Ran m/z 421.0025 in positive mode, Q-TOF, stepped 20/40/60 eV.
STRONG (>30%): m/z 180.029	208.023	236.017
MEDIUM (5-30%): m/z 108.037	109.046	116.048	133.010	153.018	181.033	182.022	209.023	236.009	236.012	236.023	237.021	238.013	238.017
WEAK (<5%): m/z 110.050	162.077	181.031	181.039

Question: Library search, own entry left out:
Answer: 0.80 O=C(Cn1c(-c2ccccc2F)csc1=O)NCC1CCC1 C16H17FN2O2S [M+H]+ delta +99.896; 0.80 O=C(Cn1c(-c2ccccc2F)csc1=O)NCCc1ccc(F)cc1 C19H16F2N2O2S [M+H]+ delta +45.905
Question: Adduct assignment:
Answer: [M+H]+
Question: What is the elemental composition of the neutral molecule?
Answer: C18H14BrFN2O2S
Question: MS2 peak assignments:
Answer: 236.017 C11H7FNO2S+; 208.023 C10H7FNOS+; 180.029 C9H7FNS+; 116.048 C8H6N+; 109.046 C7H6F+
Question: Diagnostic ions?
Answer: 109.046 = fluorobenzyl
Question: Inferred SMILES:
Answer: Cc1cc(NC(=O)Cn2c(-c3ccc(F)cc3)csc2=O)ccc1Br
